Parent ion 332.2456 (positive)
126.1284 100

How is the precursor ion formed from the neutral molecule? [M+H]+. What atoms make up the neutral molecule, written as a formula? C18H29N5O. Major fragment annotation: 126.1284 C8H16N+. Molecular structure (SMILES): CCC1CCCN(CCC(=O)N2CCN(c3ncccn3)CC2)C1. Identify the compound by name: 3-(3-ethylpiperidin-1-yl)-1-[4-(pyrimidin-2-yl)piperazin-1-yl]propan-1-one. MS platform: Bruker timsTOF Pro 2. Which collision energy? 40 eV. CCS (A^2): 186.3.
